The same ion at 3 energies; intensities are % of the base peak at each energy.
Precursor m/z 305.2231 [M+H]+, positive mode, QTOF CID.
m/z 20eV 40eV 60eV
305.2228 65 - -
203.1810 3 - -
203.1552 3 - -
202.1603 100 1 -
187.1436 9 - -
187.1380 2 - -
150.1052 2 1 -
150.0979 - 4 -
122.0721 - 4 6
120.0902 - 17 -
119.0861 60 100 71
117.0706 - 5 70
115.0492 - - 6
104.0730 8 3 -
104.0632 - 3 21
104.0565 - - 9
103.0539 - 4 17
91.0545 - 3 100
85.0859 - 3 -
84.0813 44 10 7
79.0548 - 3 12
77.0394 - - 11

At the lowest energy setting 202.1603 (C14H20N+) is the base peak; at the highest, 91.0545 (C7H7+) is.
Q: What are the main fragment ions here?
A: 202.1603 C14H20N+; 119.0861 C9H11+; 117.0706 C9H9+; 104.0632 C8H8+; 103.0539 C8H7+; 91.0545 C7H7+; 84.0813 C5H10N+; 79.0548 C6H7+
Q: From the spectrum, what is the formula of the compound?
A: C18H28N2O2
Q: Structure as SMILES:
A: OC(=O)CN(CC)C1CCN(C(C)c2cccc(C)c2)CC1
